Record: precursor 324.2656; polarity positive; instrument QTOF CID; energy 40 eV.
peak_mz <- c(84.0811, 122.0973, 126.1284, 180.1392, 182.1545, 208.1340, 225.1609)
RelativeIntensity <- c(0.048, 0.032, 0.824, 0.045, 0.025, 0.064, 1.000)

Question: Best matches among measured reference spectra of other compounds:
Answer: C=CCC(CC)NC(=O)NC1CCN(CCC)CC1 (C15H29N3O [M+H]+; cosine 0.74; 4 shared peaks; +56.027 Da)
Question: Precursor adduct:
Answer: [M+H]+
Question: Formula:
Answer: C18H33N3O2
Question: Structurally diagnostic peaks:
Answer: 84.0811 = tetrahydropyridinium (piperidine type)
Question: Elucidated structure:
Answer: CC1CCN(CCN2CCC(C3OCCC3C(N)=O)CC2)CC1
